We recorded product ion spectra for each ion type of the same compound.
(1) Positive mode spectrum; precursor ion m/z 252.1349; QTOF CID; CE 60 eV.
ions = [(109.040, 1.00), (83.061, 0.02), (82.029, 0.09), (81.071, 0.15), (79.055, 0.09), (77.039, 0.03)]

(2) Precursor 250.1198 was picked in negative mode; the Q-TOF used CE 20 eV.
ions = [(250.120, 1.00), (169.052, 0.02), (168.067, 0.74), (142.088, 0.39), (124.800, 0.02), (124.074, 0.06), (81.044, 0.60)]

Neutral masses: 251.1276 from 252.1349 as [M+H]+, 251.1271 from 250.1198 as [M-H]-.
Top-ranked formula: C12H17N3O3
Annotated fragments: from the [M-H]- precursor, 168.067 C8H10NO3-, 142.088 C7H12NO2-, 81.044 C4H5N2-
Compound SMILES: Cc1[nH]ncc1C(=O)NC1CCC(C(=O)O)CC1
